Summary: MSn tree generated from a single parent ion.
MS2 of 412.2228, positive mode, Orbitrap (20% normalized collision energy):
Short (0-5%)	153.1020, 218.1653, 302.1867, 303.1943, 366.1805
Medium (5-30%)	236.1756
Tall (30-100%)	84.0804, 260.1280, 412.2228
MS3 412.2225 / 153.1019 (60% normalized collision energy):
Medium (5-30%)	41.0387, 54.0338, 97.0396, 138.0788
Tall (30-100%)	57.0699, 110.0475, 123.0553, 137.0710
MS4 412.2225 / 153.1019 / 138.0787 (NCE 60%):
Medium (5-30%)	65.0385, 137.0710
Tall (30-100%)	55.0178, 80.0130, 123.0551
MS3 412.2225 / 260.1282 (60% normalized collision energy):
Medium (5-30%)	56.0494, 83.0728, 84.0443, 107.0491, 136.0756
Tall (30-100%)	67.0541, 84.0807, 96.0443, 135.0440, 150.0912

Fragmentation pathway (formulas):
C23H30N3O4+, minus C15H17NO3 gives C8H13N2O+, minus CH3 gives C7H10N2O+
C23H30N3O4+, minus C8H12N2O gives C15H18NO3+
1. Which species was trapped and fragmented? [M+H]+
2. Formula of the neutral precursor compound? C23H29N3O4
3. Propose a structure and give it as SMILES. CC(C)(C)c1ccc(OCC2CCN(C(=O)CC3COc4ccccc4O3)C2)nn1
